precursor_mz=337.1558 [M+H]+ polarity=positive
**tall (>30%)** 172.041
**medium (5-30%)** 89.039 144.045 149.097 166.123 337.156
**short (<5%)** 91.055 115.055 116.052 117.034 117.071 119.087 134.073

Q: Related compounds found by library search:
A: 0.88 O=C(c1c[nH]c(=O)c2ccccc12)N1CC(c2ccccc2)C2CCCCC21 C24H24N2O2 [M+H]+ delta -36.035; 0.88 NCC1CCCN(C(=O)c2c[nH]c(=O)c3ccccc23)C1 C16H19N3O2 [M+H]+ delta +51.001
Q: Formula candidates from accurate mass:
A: C18H25O4P (-1.6 ppm), C20H20N2O3 (+3.4 ppm), C9H22F2N4O7 (+8.5 ppm), C17H22ClFN4 (-9.5 ppm); 52 CHNOPSFCl formulas within 10 ppm
Q: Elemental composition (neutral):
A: C20H20N2O3
Q: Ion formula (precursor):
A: C20H21N2O3+
Q: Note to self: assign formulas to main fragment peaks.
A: 172.041 C10H6NO2+, 166.123 C10H16NO+, 149.097 C10H13O+, 144.045 C9H6NO+, 134.073 C9H10O+, 119.087 C9H11+, 91.055 C7H7+, 89.039 C7H5+
Q: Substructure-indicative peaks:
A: 91.055 = benzyl/tropylium
Q: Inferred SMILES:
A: COc1cc(CCNC(=O)c2c[nH]c(=O)c3ccccc23)ccc1C
Q: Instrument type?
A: Bruker timsTOF Pro 2
Q: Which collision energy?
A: 20/40/60 eV combined
